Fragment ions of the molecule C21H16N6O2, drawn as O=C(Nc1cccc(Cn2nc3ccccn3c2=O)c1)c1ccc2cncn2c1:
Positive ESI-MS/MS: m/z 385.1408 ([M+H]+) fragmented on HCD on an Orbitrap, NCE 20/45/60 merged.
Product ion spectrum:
96.044 3, 132.044 7 (C8H6NO+), 145.039 4 (C8H5N2O+), 148.050 3 (C7H6N3O+), 154.065 3,
168.081 4, 195.092 9, 196.076 4, 205.076 4, 208.063 3 (C13H8N2O+),
222.103 4 (C14H12N3+), 223.087 11, 235.074 3, 246.067 4, 247.074 41,
248.082 100 (C15H10N3O+), 249.090 11, 250.097 39 (C15H12N3O+), 251.105 3, 385.141 44 (C21H17N6O2+)
